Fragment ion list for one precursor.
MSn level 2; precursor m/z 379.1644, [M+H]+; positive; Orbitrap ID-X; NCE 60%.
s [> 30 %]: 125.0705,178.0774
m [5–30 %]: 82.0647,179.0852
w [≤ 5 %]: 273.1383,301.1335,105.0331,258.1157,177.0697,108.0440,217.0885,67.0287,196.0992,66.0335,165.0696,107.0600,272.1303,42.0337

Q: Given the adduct [M+H]+, what is the neutral mass? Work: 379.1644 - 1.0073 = 378.1571 Da.
With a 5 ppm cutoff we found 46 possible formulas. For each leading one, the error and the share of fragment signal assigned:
C16H23N6O3P +0.5 ppm, 100%
C12H20F2N8O4 -1.1 ppm, 99%
C15H19FN8O3 +1.9 ppm, 100%
C22H22N2O4 -2.2 ppm, 100%
C15H22N8O2S -4.0 ppm, 99%
Tie-break: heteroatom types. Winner C22H22N2O4 (-2.2 ppm, RDBE 13); runner-up C16H23N6O3P needs more element kinds.
Major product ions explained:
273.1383 C19H17N2+, loss of C3H6O4
179.0852 C14H11+, loss of C8H12N2O4
178.0774 C14H10+, loss of C8H13N2O4
125.0705 C6H9N2O+, loss of C16H14O3
Bond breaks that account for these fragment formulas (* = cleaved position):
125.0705 *Oc1nc(C)cc(C)n1
Identity: Ambrisentan, C22H22N2O4, structure COC(c1ccccc1)(c1ccccc1)C(Oc1nc(C)cc(C)n1)C(=O)O.
Stereoisomers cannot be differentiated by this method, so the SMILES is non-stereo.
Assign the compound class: Benzene and substituted derivatives / Diphenylmethanes
